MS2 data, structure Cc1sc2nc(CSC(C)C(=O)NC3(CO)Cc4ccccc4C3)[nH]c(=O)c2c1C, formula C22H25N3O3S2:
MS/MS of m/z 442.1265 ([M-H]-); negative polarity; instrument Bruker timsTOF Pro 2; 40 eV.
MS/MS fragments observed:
strong (>30%): 193.0445
medium (5-30%): 224.0082
weak (<5%): 245.0388 248.0749 262.0656 408.1375
CCS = 209.3
